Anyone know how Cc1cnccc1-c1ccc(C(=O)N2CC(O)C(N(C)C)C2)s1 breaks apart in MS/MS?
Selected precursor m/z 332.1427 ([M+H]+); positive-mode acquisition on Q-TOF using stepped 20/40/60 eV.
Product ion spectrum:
```
* 103.0547 -> 35
* 117.0577 -> 27
* 130.0657 -> 175
* 173.0302 -> 59 [C10H7NS+]
* 202.0327 -> 999 [C11H8NOS+]
* 269.0750 -> 20 [C15H13N2OS+]
* 332.1432 -> 385 [C17H22N3O2S+]
```
